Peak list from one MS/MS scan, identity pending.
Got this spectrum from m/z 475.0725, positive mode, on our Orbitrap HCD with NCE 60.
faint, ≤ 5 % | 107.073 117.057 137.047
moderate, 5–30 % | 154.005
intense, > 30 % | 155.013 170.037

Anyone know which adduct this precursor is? [M+H]+
Identify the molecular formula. C22H19ClN2O6S
Structure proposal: COc1ccc(Cl)cc1N(CC(=O)Nc1ccc2c(c1)OCO2)S(=O)(=O)c1ccccc1
